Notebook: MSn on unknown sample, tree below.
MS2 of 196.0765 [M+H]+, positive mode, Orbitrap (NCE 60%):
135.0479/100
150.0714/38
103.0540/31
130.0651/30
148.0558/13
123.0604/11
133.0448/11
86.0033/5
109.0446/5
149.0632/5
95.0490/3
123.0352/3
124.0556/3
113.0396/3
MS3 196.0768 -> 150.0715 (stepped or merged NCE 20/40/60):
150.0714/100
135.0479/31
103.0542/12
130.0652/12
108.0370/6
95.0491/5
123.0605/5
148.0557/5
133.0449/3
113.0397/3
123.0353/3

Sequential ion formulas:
C10H11FNO2+ -(CH2O2)-> C9H9FN+
FORMULA	C10H10FNO2
SMILES	O=C(O)C1CNc2ccc(F)cc2C1
